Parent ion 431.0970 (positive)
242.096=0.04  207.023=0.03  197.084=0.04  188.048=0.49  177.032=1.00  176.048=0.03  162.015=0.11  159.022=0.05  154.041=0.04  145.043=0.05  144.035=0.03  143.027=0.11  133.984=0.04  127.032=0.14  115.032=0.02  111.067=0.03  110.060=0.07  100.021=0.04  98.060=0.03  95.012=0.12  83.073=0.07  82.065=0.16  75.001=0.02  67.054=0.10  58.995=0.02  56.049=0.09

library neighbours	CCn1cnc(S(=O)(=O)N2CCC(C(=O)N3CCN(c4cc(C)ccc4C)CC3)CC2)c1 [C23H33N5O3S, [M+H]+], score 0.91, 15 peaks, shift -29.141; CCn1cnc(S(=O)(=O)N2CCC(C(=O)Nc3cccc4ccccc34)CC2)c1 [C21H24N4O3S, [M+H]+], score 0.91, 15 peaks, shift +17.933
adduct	[M+H]+
formula	C15H22N6O3S3
precursor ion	C15H23N6O3S3+
smiles	CCSc1nnc(NC(=O)C2CCN(S(=O)(=O)c3cn(CC)cn3)CC2)s1
name	1-[(1-ETHYL-1H-IMIDAZOL-4-YL)SULFONYL]-N-[5-(ETHYLSULFANYL)-1,3,4-THIADIAZOL-2-YL]PIPERIDINE-4-CARBOXAMIDE
instrument	Orbitrap ID-X
collision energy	NCE 60
